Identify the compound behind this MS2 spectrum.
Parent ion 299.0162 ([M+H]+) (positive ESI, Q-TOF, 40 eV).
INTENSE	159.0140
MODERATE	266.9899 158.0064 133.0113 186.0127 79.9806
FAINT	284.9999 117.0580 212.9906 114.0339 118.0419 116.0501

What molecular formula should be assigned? C11H10N2O4S2. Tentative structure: COC(=O)c1nc(-c2ccc(S(N)(=O)=O)cc2)cs1. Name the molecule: methyl 4-(4-sulfamoylphenyl)-1,3-thiazole-2-carboxylate.
